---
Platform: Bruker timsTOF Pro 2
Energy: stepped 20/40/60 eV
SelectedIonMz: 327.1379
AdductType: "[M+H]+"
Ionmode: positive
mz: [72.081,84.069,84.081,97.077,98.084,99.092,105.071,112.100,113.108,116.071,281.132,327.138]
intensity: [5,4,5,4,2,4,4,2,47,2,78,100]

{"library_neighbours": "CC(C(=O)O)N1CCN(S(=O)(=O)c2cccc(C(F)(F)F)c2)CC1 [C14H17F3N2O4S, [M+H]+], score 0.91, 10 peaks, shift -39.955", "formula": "C15H22N2O4S", "precursor_ion": "C15H23N2O4S+", "fragments": "281.132 C14H21N2O2S+; 113.108 C6H13N2+; 99.092 C5H11N2+; 84.081 C5H10N+; 72.081 C4H10N+", "smiles": "Cc1ccc(C)c(S(=O)(=O)N2CCN(C(C)C(=O)O)CC2)c1", "name": "2-[4-(2,5-dimethylbenzenesulfonyl)piperazin-1-yl]propanoic acid"}
